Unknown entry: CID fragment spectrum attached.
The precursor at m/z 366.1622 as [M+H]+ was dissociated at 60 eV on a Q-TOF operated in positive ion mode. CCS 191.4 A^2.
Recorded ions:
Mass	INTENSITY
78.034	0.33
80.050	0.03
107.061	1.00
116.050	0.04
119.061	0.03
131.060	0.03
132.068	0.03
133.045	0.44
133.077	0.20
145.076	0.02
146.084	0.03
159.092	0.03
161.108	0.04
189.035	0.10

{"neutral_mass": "365.1540", "precursor_ion": "C21H21FN3O2+", "fragments": "189.035 C11H6FO2+; 161.108 C10H13N2+; 133.045 C9H6F+; 132.068 C8H8N2+; 119.061 C7H7N2+; 116.050 C8H6N+; 107.061 C6H7N2+; 78.034 C5H4N+", "formula": "C21H20FN3O2", "rdbe": "13", "groups": "amide, aniline nitrogen, benzene ring, pyridine, piperidine, furan, aryl fluoride", "name": "5-(2-fluorophenyl)-N-[1-(pyridin-2-yl)piperidin-4-yl]furan-2-carboxamide", "smiles": "O=C(NC1CCN(c2ccccn2)CC1)c1ccc(-c2ccccc2F)o1"}
